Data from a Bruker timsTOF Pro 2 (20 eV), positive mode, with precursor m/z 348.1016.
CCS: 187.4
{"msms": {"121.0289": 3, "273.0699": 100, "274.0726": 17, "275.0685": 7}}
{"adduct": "[M+H]+", "neutral_mass": "347.0940", "formula": "C16H17N3O4S", "smiles": "CC(C)c1ncc(C(=O)Nc2ccc(C(=O)NCC(=O)O)cc2)s1"}
